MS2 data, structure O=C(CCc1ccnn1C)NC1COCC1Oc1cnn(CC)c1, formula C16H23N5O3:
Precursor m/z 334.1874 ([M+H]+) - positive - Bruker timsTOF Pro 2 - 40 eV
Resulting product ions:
mz:206.1300 ab:6, mz:198.1247 ab:22, mz:181.0977 ab:18, mz:180.1139 ab:6, mz:154.0977 ab:5, mz:153.1030 ab:5, mz:153.0668 ab:3, mz:151.0871 ab:5, mz:139.0872 ab:4, mz:137.0714 ab:54, mz:136.0878 ab:3, mz:125.0711 ab:16, mz:113.0714 ab:32, mz:109.0764 ab:43, mz:95.0606 ab:100, mz:86.0598 ab:4
Ion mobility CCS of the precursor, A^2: 172.2
